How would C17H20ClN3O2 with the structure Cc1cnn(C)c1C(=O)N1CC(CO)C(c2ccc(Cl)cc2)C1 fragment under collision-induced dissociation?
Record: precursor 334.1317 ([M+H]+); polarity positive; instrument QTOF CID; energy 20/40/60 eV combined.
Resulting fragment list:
mass/charge: 334.1321; 177.0464; 165.0468; 162.0108; 151.0310; 149.0153; 142.0779; 141.0701; 130.0777; 129.0702; 128.0621; 125.0156; 123.0556; 116.0619; 115.0545; 89.0391
Rel. Int.: 100; 6; 9; 2; 10; 4; 18; 11; 11; 9; 4; 35; 20; 9; 12; 2
